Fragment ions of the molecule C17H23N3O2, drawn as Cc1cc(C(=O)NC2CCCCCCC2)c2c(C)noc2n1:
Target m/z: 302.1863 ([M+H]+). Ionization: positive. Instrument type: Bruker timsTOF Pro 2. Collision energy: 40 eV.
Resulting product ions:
**Big peaks (over 30%)** 192.077, 161.035
**Mid-size peaks (5 to 30%)** 175.051, 174.066, 163.050, 133.040, 120.045, 69.070
CCS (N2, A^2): 180.0
